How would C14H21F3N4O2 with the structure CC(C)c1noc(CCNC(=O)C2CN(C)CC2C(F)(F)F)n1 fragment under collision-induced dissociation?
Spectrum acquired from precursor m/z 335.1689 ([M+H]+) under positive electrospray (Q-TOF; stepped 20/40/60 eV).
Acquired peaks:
Dominant [over 30%]: 152.0687; 180.0637; 335.1698 | Intermediate [5 to 30%]: 112.0563; 137.0215; 139.0874; 197.0902; 209.0904; 251.1009 | Minor [up to 5%]: 109.0274; 150.0530; 160.0576
CCS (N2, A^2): 174.0
